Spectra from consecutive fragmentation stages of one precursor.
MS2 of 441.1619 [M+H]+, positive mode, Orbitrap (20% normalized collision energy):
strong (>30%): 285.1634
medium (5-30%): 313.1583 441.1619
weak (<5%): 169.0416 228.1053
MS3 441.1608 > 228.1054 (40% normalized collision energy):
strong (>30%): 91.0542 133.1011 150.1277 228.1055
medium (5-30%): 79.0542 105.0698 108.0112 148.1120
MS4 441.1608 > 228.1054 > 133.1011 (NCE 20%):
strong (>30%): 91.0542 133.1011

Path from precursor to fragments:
C21H30ClN2O4S+ -(C10H12ClNO2)-> C11H18NO2S+ -(CH5NO2S)-> C10H13+
Formula: C21H29ClN2O4S
Smiles: CC(C)(Oc1ccc(Cl)cc1)C(=O)NC1C2CC3CC1CC(NS(C)(=O)=O)(C3)C2
